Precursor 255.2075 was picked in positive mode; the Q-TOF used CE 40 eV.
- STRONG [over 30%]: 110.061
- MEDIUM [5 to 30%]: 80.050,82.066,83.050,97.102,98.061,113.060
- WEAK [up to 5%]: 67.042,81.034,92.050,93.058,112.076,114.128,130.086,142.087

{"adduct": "[M+H]+", "formula": "C14H26N2O2", "precursor_ion": "C14H27N2O2+", "fragments": "142.087 C7H12NO2+; 113.060 C6H9O2+; 110.061 C6H8NO+; 98.061 C5H8NO+; 97.102 C7H13+; 83.050 C5H7O+; 82.066 C5H8N+; 80.050 C5H6N+", "groups": "amide, methoxy, secondary amine, pyrrolidine", "smiles": "COCC1(C(=O)NC2C(C)(C)C2(C)C)CCNC1"}
